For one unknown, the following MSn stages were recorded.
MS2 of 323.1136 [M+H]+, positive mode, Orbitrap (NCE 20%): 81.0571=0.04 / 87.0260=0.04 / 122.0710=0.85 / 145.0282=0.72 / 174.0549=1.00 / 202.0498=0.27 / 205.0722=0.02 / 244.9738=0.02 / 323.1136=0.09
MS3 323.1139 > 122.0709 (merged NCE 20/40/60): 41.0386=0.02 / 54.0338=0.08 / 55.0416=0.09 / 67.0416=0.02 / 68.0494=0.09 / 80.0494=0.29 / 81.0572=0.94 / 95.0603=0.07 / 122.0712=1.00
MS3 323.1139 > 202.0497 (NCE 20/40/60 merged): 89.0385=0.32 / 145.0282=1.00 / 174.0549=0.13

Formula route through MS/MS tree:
C17H15N4O3+ -(C11H7NO3)-> C6H8N3+
1. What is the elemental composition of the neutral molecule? C17H14N4O3
2. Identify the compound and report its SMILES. Cn1cccc1-c1noc(CNC(=O)c2cc3ccccc3o2)n1
